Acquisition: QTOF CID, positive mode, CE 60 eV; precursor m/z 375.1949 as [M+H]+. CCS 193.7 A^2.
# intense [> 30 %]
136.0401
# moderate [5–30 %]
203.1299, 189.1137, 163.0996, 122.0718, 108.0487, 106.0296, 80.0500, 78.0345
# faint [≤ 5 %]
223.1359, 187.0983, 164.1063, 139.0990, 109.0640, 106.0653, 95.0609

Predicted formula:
C18H23FN6O2
Top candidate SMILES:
COc1ncccc1C(=O)NCC1CC(F)CN1c1ccnc(N(C)C)n1
